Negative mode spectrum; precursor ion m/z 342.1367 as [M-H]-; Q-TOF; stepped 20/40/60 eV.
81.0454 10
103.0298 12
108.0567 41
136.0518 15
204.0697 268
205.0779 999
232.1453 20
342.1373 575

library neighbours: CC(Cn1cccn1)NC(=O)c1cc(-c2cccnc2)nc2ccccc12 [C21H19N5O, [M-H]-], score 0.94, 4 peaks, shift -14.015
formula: C20H17N5O
rdbe: 15
smiles: Cn1nccc1CNC(=O)c1cc(-c2ccncc2)nc2ccccc12
